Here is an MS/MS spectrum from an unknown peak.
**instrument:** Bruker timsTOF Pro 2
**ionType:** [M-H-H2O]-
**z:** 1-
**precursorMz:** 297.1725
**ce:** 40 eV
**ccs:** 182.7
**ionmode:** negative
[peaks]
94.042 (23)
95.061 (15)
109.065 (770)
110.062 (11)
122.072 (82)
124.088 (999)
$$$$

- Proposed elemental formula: C17H24N4O2
- Molecule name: 1-(3-ethyl-5-methyl-1,2-oxazole-4-carbonyl)-2-[(4-methyl-1H-pyrazol-1-yl)methyl]piperidine
- 2D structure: CCc1noc(C)c1C(=O)N1CCCCC1Cn1cc(C)cn1
